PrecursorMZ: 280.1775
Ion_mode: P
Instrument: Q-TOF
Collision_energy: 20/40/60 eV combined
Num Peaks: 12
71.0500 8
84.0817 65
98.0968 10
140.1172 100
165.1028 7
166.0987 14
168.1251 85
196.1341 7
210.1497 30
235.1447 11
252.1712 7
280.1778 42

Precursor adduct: [M+H]+. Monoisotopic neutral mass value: 279.1695. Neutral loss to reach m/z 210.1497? CH2N4. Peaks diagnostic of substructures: 84.0817 = tetrahydropyridinium (piperidine type). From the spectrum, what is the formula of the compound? C13H21N5O2. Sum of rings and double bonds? 6. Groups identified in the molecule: amide; piperidine. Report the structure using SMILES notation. O=C(CC1CCCO1)N1CCCCC1Cc1nn[nH]n1.
